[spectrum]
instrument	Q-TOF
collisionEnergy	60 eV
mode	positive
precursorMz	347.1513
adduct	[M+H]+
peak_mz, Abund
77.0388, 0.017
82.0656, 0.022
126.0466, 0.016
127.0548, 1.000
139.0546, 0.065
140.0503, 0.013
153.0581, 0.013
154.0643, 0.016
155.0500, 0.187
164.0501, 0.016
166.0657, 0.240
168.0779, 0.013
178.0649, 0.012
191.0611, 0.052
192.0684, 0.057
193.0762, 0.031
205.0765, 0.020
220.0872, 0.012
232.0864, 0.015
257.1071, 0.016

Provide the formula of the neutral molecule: C20H18N4O2
Substructure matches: amide, aniline nitrogen, nitrile, benzene ring, piperidine
Inferred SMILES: N#Cc1nc(-c2cccc3ccccc23)oc1N1CCC(C(N)=O)CC1
Name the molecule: 1-[4-cyano-2-(naphthalen-1-yl)-1,3-oxazol-5-yl]piperidine-4-carboxamide
